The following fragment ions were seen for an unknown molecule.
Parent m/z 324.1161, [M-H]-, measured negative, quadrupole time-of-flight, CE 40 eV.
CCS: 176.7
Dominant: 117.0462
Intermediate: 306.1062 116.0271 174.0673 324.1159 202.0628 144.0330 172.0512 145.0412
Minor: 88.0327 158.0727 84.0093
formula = C18H16FN3O2
smiles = O=C(c1n[nH]c2ccccc12)N1CC(O)CC1c1ccc(F)cc1
